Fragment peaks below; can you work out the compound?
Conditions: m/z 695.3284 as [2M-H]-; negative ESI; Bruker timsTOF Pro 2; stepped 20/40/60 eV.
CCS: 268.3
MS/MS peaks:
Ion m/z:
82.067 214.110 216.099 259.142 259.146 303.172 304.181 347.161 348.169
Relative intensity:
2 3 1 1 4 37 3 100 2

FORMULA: C18H24N2O5
SMILES: CC(C)CC(NC(=O)c1ccc(C(=O)O)cc1)C(=O)N1CCOCC1
